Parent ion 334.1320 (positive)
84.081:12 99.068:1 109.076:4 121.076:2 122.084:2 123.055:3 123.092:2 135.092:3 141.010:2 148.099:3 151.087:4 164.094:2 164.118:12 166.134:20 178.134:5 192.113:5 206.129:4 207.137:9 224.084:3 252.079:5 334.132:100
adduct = [M+H]+
candidate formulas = C12H17F2N5O4 (-0.4 ppm), C17H20ClN3O2 (+1.0 ppm), C12H21Cl2N7 (+3.5 ppm), C12H20ClF4N3O (+4.9 ppm); 26 CHNOPSFCl formulas within 5 ppm
formula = C17H20ClN3O2
precursor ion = C17H21ClN3O2+
fragments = 252.079 C13H15ClNO2+; 192.113 C10H14N3O+; 166.134 C9H16N3+; 164.118 C9H14N3+; 84.081 C5H10N+
smiles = Cn1cc(C2CCN(C(=O)COc3ccccc3Cl)CC2)cn1
instrument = Orbitrap ID-X
collision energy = NCE 20%
